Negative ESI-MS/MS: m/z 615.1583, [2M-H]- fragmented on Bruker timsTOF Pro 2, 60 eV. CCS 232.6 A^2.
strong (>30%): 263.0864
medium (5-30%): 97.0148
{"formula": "C14H16N2O4S", "rdbe": "8"}
